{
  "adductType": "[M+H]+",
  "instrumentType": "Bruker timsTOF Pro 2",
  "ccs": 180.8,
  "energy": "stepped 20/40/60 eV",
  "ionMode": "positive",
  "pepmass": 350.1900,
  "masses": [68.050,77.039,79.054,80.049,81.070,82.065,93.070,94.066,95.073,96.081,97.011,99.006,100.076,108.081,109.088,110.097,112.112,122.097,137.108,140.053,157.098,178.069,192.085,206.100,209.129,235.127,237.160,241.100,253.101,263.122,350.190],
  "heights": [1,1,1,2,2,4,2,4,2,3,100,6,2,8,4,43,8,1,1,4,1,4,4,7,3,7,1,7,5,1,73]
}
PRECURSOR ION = C18H28N3O2S+
FRAGMENTS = 241.100 C11H17N2O2S+, 112.112 C7H14N+, 110.097 C7H12N+, 108.081 C7H10N+, 97.011 C5H5S+
FORMULA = C18H27N3O2S
GROUPS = amide; secondary amine; tertiary amine; piperidine; morpholine; thiophene
SMILES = O=C(CN(Cc1ccsc1)C1CC12CCNCC2)N1CCOCC1
